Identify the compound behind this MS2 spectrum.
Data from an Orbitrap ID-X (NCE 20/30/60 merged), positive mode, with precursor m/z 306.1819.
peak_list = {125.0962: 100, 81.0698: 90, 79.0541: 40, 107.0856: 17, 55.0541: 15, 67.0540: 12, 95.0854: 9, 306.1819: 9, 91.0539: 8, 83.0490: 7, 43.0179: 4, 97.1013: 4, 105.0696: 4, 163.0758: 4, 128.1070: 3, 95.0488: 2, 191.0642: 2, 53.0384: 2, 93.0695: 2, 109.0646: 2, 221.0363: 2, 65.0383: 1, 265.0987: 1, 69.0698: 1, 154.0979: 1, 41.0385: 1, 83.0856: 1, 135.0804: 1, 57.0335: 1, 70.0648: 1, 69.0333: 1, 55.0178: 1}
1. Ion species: [M+H]+
2. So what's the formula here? C16H23N3O3
3. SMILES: C1(CC=C)(C(=O)N2CCC(c3nc(C)no3)C2)CCOCC1
